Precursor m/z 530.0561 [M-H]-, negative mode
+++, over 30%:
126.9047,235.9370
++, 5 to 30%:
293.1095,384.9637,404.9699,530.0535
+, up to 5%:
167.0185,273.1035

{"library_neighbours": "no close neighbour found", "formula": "C21H21F3IN3O2", "smiles": "N1(C(=O)c2ccc(F)c(F)c2Nc2ccc(I)cc2F)CC(O)(C2CCCCN2)C1", "name": "Cobimetinib", "instrument": "Orbitrap ID-X, MSn scans merged into one pseudo-MS2", "collision_energy": "stepped or merged NCE 20/30/40/60"}
